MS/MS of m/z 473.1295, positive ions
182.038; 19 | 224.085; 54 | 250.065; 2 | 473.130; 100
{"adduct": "[M+H]+", "formula": "C27H22Cl2N4", "rdbe": "18", "instrument": "Orbitrap ID-X", "collision_energy": "NCE 20%"}
